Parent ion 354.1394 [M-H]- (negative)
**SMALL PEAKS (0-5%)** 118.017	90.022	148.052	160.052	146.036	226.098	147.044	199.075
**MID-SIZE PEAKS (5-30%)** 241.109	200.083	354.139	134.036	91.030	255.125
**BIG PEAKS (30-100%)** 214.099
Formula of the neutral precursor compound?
C18H21N5OS
Identify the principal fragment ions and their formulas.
241.109 C13H13N4O-; 214.099 C12H12N3O-; 200.083 C11H10N3O-
Tentative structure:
CN(Cc1nccs1)C1CC12CCN(C(=O)c1cc(C#N)c[nH]1)CC2
MS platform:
Bruker timsTOF Pro 2
Which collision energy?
40 eV
Collision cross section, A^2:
193.8
